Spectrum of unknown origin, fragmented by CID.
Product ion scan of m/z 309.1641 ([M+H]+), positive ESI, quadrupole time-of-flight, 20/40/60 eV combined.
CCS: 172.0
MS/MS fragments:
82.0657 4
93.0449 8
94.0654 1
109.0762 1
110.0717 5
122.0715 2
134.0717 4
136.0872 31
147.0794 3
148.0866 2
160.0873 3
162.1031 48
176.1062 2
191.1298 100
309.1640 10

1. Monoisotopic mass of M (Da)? 308.1561
2. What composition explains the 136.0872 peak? C7H10N3+
3. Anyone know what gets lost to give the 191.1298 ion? C4H4F2N2
4. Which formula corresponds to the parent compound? C14H18F2N6
5. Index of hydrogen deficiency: 8
6. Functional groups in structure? tertiary amine, aniline nitrogen, piperazine, imidazole, pyrimidine
7. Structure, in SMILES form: Cc1ccnc(N2CCN(Cc3nccn3C(F)F)CC2)n1
